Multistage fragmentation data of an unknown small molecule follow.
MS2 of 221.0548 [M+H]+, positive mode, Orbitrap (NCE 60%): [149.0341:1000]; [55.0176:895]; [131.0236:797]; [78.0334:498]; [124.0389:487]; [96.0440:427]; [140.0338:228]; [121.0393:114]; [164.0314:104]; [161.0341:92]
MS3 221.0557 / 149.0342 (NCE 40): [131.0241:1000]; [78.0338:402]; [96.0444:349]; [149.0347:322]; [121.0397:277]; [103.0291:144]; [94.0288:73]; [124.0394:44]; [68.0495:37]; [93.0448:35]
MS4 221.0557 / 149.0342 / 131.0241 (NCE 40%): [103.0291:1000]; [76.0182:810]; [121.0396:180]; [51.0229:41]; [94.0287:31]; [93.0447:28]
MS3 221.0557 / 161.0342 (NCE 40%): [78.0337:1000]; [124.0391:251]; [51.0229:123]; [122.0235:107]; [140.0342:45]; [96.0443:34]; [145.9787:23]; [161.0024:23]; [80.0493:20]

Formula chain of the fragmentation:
C10H9N2O4+, minus C3H4O2 gives C7H5N2O2+, minus H2O gives C7H3N2O+
C10H9N2O4+, minus C2H4O2 gives C8H5N2O2+
Q: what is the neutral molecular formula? C10H8N2O4. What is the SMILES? O=C(O)CCN1C(=O)c2cccnc2C1=O.
